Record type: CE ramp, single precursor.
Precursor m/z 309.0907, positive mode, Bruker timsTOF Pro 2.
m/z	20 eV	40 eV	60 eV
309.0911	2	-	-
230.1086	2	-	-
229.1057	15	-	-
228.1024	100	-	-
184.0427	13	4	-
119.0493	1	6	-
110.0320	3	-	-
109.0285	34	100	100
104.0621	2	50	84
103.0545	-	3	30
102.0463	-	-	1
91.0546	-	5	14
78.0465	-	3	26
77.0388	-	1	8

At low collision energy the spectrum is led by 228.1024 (C14H14NO2+); at high energy, 109.0285 (C6H5O2+) takes over.
Adduct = [M+H]+
Formula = C14H16N2O4S
Smiles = Cc1occc1C(=O)NCc1ccc(CS(N)(=O)=O)cc1
Name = 2-methyl-N-{[4-(sulfamoylmethyl)phenyl]methyl}furan-3-carboxamide
